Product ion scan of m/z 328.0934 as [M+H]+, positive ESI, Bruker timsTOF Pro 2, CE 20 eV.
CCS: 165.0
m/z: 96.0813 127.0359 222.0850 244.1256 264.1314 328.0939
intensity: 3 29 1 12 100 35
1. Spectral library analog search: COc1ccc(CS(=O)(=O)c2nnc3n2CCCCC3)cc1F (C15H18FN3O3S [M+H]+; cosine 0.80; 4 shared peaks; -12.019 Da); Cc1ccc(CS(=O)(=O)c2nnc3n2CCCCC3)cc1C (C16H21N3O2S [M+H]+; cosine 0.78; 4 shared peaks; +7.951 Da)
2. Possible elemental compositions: C14H15F2N3O2S (+2.5 ppm), C19H18ClNS (+3.9 ppm), C11H13F4N3O4 (+5.8 ppm); 70 CHNOPSFCl formulas within 10 ppm
3. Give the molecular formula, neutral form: C14H15F2N3O2S
4. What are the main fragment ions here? 127.0359 C7H5F2+
5. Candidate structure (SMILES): O=S(=O)(Cc1ccc(F)cc1F)c1nnc2n1CCCCC2
